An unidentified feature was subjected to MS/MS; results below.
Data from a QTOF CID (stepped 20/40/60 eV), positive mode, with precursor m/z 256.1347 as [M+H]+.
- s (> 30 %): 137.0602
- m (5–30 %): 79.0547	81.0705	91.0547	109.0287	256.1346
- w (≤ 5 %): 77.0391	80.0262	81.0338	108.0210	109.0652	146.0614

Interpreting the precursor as [M+H]+ gives M = 256.1347 - 1.0073, i.e. 255.1274 Da.
formula_candidates=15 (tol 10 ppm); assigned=C13H18FNO3; error=+1.4 ppm; rdbe=5
Going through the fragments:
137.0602 C8H9O2+, loss of C5H10FNO
109.0287 C6H5O2+, loss of C7H14FNO
91.0547 C7H7+, loss of C6H12FNO3
81.0705 C6H9+, loss of C7H10FNO3
79.0547 C6H7+, loss of C7H12FNO3
The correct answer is 2-(fluoromethyl)-4-(2-propylfuran-3-carbonyl)morpholine, C13H18FNO3, SMILES CCCc1occc1C(=O)N1CCOC(CF)C1.
